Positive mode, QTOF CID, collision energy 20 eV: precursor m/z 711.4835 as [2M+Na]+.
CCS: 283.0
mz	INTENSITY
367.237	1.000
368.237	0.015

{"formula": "C21H32N2O2"}
